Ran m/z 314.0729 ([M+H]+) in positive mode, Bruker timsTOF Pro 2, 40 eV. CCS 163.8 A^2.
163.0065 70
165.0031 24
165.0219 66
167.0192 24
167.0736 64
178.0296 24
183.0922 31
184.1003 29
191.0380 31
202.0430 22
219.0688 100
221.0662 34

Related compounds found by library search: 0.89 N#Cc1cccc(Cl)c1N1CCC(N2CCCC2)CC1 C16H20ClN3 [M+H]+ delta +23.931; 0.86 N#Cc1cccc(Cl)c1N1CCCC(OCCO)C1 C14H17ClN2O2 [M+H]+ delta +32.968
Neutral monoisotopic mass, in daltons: 313.0652
Based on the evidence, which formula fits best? C13H16ClN3O2S
Identify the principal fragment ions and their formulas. 219.0688 C12H12ClN2+; 202.0430 C10H8N3S+; 191.0380 C10H8ClN2+; 184.1003 C12H12N2+; 183.0922 C12H11N2+; 167.0736 C12H9N+; 165.0219 C8H6ClN2+; 163.0065 C8H4ClN2+
Propose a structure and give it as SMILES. CS(=O)(=O)NC1CCCN(c2c(Cl)cccc2C#N)C1
